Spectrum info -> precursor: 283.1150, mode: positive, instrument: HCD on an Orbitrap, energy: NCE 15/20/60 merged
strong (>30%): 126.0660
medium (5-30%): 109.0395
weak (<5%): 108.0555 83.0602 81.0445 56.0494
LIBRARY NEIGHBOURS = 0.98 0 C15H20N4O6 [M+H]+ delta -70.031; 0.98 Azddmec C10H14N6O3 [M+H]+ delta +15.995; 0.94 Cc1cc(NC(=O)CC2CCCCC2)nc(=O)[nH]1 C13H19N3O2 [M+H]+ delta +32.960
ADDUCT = [M+H]+
FORMULA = C10H14N6O4
SMILES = Cc1cn(C2OC(CO)C(N=[N+]=[N-])C2O)c(=O)nc1N
